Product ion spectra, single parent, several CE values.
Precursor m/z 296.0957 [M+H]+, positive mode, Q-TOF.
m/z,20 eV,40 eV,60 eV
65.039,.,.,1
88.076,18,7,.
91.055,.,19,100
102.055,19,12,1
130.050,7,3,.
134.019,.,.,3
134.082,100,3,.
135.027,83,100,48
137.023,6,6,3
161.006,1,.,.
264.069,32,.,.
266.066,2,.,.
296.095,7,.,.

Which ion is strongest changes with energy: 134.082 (C5H12NO3+) at the low end, 91.055 (C7H7+) at the high end.
- Fragmentation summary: 264.069 C13H14NO3S+; 135.027 C8H7S+; 134.082 C5H12NO3+; 102.055 C4H8NO2+; 91.055 C7H7+; 88.076 C4H10NO+
- Empirical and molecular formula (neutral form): C14H17NO4S
- Propose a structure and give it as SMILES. COCCN(CC(=O)O)C(=O)C1CSc2ccccc21
- What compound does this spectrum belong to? 2-[1-(2,3-dihydro-1-benzothiophen-3-yl)-N-(2-methoxyethyl)formamido]acetic acid
